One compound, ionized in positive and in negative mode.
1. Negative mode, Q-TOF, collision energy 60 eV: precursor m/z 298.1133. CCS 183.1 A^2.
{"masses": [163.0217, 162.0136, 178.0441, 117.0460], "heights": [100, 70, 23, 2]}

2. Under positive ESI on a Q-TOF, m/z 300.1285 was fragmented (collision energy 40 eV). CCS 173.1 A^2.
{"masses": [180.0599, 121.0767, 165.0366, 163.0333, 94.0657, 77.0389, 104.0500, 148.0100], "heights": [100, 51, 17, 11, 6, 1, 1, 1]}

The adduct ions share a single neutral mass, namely 299.1206 from 298.1133 as [M-H]-, 299.1212 from 300.1285 as [M+H]+.
1. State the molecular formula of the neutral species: C15H17N5S
2. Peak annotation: from the [M+H]+ precursor, 180.0599 C8H10N3S+; 165.0366 C7H7N3S+; 163.0333 C8H7N2S+; 121.0767 C7H9N2+; 94.0657 C6H8N+
3. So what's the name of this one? N-{6-ethylthieno[2,3-d]pyrimidin-4-yl}-4,5,6,7-tetrahydro-1H-indazol-7-amine
4. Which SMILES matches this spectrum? CCc1cc2c(NC3CCCc4cn[nH]c43)ncnc2s1
